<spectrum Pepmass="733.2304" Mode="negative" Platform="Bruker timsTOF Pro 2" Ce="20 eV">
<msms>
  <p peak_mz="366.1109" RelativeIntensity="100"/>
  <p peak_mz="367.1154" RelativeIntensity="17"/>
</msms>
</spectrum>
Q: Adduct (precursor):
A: [2M-H]-
Q: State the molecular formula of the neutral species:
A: C18H22ClNO5
Q: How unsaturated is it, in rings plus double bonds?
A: 8
